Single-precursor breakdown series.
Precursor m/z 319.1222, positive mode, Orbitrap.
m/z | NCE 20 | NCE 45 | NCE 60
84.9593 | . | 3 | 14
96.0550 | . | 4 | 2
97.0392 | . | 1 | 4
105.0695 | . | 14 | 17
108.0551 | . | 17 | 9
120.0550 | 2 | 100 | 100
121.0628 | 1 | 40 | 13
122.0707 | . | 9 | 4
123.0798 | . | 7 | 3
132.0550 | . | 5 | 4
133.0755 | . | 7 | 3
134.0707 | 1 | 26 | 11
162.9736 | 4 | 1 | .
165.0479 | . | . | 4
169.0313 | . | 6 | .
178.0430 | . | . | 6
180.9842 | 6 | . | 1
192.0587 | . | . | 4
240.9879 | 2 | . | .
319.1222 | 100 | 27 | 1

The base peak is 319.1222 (C15H19N4O2S+) when the collision energy is low and 120.0550 (C6H6N3+) when it is high.
1. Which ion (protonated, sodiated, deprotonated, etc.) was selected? [M+H]+
2. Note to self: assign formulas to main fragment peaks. 134.0707 C7H8N3+; 121.0628 C6H7N3+; 120.0550 C6H6N3+; 108.0551 C5H6N3+; 105.0695 C8H9+
3. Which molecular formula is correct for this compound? C15H18N4O2S
4. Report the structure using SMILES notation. Cc1ccc(C)c(S(=O)(=O)N2CC(Nc3ncccn3)C2)c1
